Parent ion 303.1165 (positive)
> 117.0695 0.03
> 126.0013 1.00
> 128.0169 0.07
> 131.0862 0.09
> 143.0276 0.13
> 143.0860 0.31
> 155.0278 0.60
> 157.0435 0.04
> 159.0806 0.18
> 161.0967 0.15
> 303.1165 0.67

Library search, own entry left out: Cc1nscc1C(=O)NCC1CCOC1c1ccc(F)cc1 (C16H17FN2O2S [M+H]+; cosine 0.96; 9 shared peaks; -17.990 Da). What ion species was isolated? [M+H]+. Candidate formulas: C8H20ClFN6OS (+0.1 ppm), C16H18N2O2S (+1.1 ppm), C14H23O3PS (-4.4 ppm); 49 CHNOPSFCl formulas within 10 ppm. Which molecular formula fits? C16H18N2O2S. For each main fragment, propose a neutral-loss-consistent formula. 161.0967 C11H13O+, 159.0806 C11H11O+, 155.0278 C6H7N2OS+, 143.0860 C11H11+, 143.0276 C5H7N2OS+, 131.0862 C10H11+, 128.0169 C5H6NOS+, 126.0013 C5H4NOS+. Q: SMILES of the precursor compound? Cc1nscc1C(=O)NCC1CCOC1c1ccccc1. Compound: 3-methyl-N-{[(2R,3S)-2-phenyloxolan-3-yl]methyl}-1,2-thiazole-4-carboxamide. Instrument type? Bruker timsTOF Pro 2. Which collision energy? 20 eV. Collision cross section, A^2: 170.5.
